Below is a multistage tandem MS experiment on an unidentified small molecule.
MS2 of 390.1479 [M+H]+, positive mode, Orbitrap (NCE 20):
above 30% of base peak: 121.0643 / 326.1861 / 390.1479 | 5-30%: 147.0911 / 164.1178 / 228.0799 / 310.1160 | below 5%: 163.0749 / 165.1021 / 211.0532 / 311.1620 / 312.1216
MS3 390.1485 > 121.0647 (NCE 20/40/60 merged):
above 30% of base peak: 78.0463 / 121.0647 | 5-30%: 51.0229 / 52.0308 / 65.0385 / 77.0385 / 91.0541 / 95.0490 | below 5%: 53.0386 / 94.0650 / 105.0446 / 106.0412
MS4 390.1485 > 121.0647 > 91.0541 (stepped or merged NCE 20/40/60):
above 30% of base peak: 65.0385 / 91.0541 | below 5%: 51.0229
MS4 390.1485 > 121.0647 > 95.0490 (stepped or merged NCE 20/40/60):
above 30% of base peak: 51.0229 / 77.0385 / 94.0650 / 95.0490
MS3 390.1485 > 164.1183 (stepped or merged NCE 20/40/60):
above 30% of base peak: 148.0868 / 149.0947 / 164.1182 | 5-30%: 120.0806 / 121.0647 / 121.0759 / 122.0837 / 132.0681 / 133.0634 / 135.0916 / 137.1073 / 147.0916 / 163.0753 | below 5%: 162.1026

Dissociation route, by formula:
C19H24N3O4S+ -(C11H15N3O3S)-> C8H9O+ -(CH2O)-> C7H7+
C19H24N3O4S+ -(C11H15N3O3S)-> C8H9O+ -(C2H2)-> C6H7O+
C19H24N3O4S+ -(C10H10O4S)-> C9H14N3+
FORMULA	C19H23N3O4S
SMILES	COc1ccc(CCC(=O)Nc2cc3c(cc2C)N(C)S(=O)(=O)N3C)cc1
